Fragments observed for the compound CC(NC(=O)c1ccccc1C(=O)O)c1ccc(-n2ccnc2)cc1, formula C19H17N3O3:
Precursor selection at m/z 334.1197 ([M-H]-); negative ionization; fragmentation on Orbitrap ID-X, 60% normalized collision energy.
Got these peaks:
strong (>30%): 143.0607 [C9H7N2-]
medium (5-30%): 41.9980 [CNO-] 67.0296 [C3H3N2-] 146.0604 [C9H8NO-] 197.0586 [C11H7N3O-]
weak (<5%): 119.0496 120.0449 [C7H6NO-] 169.0762 [C11H9N2-] 212.0821 [C12H10N3O-] 275.1055
